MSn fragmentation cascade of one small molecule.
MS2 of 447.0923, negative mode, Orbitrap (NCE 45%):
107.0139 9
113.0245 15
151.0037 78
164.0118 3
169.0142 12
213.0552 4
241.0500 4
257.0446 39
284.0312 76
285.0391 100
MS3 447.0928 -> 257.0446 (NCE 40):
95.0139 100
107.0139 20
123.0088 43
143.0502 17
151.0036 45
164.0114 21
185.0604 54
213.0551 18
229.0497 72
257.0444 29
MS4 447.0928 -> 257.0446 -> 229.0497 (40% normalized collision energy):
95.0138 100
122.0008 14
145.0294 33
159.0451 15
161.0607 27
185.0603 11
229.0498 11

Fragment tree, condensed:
C21H19O11- -(C7H10O6)-> C14H9O5- -(CO)-> C13H9O4-
Name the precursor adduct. [M-H]-. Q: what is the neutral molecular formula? C21H20O11. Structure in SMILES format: O=c1c(OC2OC(CO)C(O)C(O)C2O)c(-c2ccc(O)cc2)oc2cc(O)cc(O)c12.
